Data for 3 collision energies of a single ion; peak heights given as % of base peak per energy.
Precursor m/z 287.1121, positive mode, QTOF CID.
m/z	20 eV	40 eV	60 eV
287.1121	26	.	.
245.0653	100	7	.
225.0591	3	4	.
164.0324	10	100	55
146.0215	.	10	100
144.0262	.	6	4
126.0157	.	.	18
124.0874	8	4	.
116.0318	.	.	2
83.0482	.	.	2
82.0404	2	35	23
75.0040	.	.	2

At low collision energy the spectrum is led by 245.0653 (C9H8F3N4O+); at high energy, 146.0215 (C6H3F3N+) takes over.
Precursor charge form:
[M+H]+
Neutral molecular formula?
C12H13F3N4O
Which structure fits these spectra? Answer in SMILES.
CC(C)n1ncnc1Cn1cc(C(F)(F)F)ccc1=O
